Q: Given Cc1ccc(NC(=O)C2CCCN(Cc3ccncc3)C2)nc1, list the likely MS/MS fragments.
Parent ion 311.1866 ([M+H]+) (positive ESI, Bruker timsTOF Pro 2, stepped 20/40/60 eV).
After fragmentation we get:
w (<5%): 191.1211,185.1109,108.0795 [C7H10N+],108.0688 [C6H8N2+]. m (5-30%): 175.0878 [C10H11N2O+],147.0930 [C9H11N2+],135.0892,135.0543 [C7H7N2O+],121.0759 [C7H9N2+],94.0658 [C6H8N+],93.0569 [C6H7N+]. s (>30%): 311.1872 [C18H23N4O+],203.1185 [C12H15N2O+],175.1230 [C11H15N2+],109.0759 [C6H9N2+],92.0495 [C6H6N+].
Collision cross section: 173.4
